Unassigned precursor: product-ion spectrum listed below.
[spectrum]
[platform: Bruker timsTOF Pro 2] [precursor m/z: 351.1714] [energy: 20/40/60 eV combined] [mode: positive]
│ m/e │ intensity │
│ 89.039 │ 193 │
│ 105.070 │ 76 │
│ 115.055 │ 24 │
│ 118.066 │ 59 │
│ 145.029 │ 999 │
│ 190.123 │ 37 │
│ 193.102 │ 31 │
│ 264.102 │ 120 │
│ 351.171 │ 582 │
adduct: [M+H]+
neutral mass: 350.1630
precursor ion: C21H23N2O3+
fragments: 264.102 C17H14NO2+, 145.029 C9H5O2+, 118.066 C8H8N+, 105.070 C8H9+, 89.039 C7H5+
neutral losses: C4H9NO (morpholine) to 264.102
formula: C21H22N2O3
rdbe: 12
groups: amide; tertiary amine; benzene ring; morpholine; furan
smiles: O=C(NCc1ccccc1CN1CCOCC1)c1cc2ccccc2o1
name: N-({2-[(morpholin-4-yl)methyl]phenyl}methyl)-1-benzofuran-2-carboxamide
